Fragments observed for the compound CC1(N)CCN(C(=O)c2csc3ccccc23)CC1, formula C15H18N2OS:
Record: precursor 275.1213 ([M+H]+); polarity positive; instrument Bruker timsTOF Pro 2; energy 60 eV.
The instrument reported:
strong (>30%): 89.0395 133.0112 161.0064
weak (<5%): 147.0266
CCS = 164.4
